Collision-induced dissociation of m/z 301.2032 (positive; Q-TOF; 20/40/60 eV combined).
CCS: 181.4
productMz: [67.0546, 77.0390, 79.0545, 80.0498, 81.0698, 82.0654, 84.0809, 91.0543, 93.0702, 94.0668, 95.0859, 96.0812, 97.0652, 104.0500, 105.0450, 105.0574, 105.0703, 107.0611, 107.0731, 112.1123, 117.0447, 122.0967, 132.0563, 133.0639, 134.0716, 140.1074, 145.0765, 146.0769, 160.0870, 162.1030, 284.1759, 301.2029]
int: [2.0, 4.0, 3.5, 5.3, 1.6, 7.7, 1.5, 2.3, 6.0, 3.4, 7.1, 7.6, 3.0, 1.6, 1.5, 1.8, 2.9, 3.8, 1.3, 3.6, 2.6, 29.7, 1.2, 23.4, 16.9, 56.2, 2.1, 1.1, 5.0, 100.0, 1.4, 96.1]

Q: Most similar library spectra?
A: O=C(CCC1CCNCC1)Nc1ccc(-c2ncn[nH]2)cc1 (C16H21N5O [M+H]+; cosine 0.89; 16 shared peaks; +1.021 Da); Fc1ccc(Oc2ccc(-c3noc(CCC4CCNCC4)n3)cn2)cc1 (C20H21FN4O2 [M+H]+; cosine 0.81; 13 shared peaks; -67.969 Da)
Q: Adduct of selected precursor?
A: [M+H]+
Q: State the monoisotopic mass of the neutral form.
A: 300.1950
Q: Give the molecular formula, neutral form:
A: C17H24N4O
Q: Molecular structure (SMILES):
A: CCn1ncc2ccc(NC(=O)CCC3CCNCC3)cc21
